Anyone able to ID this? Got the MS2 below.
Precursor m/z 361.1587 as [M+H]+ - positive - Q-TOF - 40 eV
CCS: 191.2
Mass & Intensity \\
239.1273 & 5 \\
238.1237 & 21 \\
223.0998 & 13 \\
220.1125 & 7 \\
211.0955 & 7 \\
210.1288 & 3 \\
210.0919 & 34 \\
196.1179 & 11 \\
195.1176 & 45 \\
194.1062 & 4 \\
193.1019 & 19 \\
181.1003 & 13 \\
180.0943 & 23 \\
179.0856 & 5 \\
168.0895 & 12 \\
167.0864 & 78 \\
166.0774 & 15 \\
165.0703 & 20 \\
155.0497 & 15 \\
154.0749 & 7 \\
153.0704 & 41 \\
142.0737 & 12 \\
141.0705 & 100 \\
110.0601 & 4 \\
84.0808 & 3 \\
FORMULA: C19H24N2O3S
GROUPS: urea; benzene ring; piperidine
SMILES: CS(=O)(=O)CCNC(=O)N1CCC(c2cccc3ccccc23)CC1
NAME: N-(2-methanesulfonylethyl)-4-(naphthalen-1-yl)piperidine-1-carboxamide
